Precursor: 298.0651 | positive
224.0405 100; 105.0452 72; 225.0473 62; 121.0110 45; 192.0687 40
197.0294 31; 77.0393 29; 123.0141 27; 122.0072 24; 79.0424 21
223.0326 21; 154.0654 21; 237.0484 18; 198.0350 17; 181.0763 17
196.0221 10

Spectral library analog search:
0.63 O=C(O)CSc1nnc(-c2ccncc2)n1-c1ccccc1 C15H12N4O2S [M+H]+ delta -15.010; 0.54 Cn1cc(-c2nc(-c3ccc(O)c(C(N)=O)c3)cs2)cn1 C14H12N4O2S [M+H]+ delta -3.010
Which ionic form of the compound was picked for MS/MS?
[M+H]+
Which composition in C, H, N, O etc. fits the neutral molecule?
C15H11N3O2S
Which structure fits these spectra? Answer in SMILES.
NC(=O)c1cc(-c2csc(-c3cccnc3)n2)ccc1O
Title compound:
2-hydroxy-5-[2-(pyridin-3-yl)-1,3-thiazol-4-yl]benzamide
Which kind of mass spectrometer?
Bruker timsTOF Pro 2
Energy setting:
60 eV
Collision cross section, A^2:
177.4
